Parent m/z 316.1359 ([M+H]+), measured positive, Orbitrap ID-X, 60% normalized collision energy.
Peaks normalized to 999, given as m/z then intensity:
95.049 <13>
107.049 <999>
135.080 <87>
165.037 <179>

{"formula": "C18H21NO2S", "smiles": "CCOc1ccc(CNC(=O)c2cc3c(s2)CCCC3)cc1"}
